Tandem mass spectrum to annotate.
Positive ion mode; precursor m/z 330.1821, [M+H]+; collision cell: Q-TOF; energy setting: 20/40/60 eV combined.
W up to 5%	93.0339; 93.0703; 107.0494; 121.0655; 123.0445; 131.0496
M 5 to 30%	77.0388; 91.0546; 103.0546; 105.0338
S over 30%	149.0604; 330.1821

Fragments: 149.0604 C9H9O2+, 105.0338 C7H5O+, 77.0388 C6H5+
Diagnostic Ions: 91.0546 = benzyl/tropylium, 77.0388 = phenyl
Formula: C18H23N3O3
Rdbe: 9
Smiles: c1ccc(CNC2CCC(Cc3nnc(C)o3)C2)c2c1OCCO2
